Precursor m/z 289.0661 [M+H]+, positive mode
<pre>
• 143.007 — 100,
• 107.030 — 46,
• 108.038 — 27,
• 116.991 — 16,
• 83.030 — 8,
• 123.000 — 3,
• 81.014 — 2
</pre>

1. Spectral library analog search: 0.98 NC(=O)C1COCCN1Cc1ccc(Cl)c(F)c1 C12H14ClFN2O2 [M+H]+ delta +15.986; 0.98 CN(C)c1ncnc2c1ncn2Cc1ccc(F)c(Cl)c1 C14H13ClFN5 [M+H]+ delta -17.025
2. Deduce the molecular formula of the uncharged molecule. C14H10ClFN4
3. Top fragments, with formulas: 143.007 C7H5ClF+; 123.000 C7H4Cl+; 108.038 C7H5F+; 107.030 C7H4F+
4. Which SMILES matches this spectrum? Fc1ccc(Cl)c(Cn2ccnc2-c2cnccn2)c1
5. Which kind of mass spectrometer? Bruker timsTOF Pro 2
6. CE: 60 eV
